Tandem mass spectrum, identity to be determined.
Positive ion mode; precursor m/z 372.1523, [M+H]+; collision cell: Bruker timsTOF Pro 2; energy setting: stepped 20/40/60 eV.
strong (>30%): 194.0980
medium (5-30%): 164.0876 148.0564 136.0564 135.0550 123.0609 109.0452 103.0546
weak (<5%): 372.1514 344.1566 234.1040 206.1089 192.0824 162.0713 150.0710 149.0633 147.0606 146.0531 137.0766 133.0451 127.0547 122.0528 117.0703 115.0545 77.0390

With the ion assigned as [M+H]+, the free molecule has mass 372.1523 - 1.0073 = 371.1450.
formula_candidates=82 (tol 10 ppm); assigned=C20H19F2N3O2; error=+1.3 ppm; rdbe=12
Which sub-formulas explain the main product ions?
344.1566 C19H20F2N3O+, loss of carbon monoxide (CO)
194.0980 C11H13FNO+, loss of C9H7FN2O
164.0876 C10H11FN+, loss of C10H9FN2O2
149.0633 C9H8FN+, loss of C11H12FN2O2
123.0609 C8H8F+, loss of C12H12FN3O2
109.0452 C7H6F+, loss of C13H14FN3O2; fluorobenzyl
103.0546 C8H7+, loss of C12H13F2N3O2
Give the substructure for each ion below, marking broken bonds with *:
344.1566 *CN(Cc1nc(-c2ccc(C)c(F)c2)no1)CC(*)c1ccc(F)cc1
194.0980 *CN1CCOC(c2ccc(F)cc2)C1
123.0609 *CC(*)c1ccc(F)cc1
109.0452 *c1ccc(C)c(F)c1
Assigned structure Cc1ccc(-c2noc(CN3CCOC(c4ccc(F)cc4)C3)n2)cc1F; molecular formula C20H19F2N3O2.
